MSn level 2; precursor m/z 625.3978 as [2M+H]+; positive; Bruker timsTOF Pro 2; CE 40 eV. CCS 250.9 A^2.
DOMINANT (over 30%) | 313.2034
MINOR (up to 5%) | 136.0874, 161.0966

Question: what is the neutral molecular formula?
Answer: C18H24N4O
Question: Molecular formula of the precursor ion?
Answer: C36H49N8O2+
Question: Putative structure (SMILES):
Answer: CC(NC(=O)c1ccc(C(C)(C)C)cc1)c1nnc2n1CCC2
